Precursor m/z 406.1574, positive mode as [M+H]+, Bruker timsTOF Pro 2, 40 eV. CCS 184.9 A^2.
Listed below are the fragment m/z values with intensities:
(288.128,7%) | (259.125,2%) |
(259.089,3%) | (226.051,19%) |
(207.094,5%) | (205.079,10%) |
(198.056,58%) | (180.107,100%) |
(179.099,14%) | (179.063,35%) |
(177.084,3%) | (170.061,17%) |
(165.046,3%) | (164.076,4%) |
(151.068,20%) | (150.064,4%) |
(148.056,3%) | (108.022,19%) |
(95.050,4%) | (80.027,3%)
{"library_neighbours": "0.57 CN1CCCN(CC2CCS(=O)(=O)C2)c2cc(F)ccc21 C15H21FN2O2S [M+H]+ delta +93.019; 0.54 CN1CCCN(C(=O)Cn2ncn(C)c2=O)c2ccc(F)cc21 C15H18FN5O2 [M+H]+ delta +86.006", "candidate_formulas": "C14H31NO8S2 (+2.5 ppm), C17H22F3N3O5 (-2.5 ppm), C23H20FN3O3 (+3.1 ppm), C15H25ClFN7OS (-3.1 ppm), C11H29ClN7O3PS (+5.6 ppm); 136 CHNOPSFCl formulas within 10 ppm", "formula": "C23H20FN3O3", "fragments": "180.107 C10H13FN2+, 179.063 C9H8FN2O+, 151.068 C8H8FN2+", "groups": "amide, aniline nitrogen, nitrile, benzene ring, furan, aryl fluoride", "smiles": "CN1CCCN(C(=O)c2ccc(COc3ccccc3C#N)o2)c2cc(F)ccc21", "name": "2-{[5-(8-fluoro-5-methyl-2,3,4,5-tetrahydro-1H-1,5-benzodiazepine-1-carbonyl)furan-2-yl]methoxy}benzonitrile"}
